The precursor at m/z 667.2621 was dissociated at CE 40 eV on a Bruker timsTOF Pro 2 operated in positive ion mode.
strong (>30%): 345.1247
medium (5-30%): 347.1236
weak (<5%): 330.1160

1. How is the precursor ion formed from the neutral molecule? [2M+Na]+
2. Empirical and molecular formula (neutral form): C16H22N2O3S
3. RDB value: 7
4. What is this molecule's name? 1-(2,3-dihydro-1H-indene-5-sulfonyl)-6-methylpiperidine-3-carboxamide
5. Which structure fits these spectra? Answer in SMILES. CC1CCC(C(N)=O)CN1S(=O)(=O)c1ccc2c(c1)CCC2
